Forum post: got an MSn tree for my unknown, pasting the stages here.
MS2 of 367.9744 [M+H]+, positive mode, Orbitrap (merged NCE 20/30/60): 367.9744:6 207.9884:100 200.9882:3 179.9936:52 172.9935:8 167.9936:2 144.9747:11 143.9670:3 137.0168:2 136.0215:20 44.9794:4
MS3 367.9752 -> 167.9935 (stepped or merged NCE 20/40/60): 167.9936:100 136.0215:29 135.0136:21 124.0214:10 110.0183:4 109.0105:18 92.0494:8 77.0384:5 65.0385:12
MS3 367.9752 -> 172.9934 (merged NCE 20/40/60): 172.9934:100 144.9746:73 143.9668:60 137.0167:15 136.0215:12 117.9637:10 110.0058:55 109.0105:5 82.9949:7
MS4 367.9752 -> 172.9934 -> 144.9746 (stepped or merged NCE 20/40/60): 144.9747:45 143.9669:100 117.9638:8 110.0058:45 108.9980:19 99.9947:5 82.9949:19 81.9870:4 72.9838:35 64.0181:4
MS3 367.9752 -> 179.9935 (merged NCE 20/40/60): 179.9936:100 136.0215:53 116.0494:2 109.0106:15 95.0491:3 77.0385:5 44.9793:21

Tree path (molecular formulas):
C14H11ClN3OS3+ -(C7H5ClN2OS)-> C7H6NS2+
C14H11ClN3OS3+ -(C8H5NOS2)-> C6H6ClN2S+ -(CH2N)-> C5H4ClNS+
C14H11ClN3OS3+ -(C6H5ClN2OS)-> C8H6NS2+
State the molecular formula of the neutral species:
C14H10ClN3OS3
Top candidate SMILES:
O=C(CSc1nc2ccccc2s1)NN=Cc1ccc(Cl)s1
